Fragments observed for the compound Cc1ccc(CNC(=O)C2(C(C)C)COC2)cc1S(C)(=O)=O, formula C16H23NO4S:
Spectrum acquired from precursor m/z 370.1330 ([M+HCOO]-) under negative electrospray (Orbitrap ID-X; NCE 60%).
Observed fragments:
m/z (Th), Rel. Int. [%], Ion
44.9977, 100, 
83.0497, 40, C5H7O-
41.9981, 30, CNO-
142.0868, 26, C7H12NO2-
112.0763, 18, C6H10NO-
82.0657, 9, C5H8N-
78.9854, 9, CH3O2S-
94.0657, 4, C6H8N-
63.9619, 2, O2S-
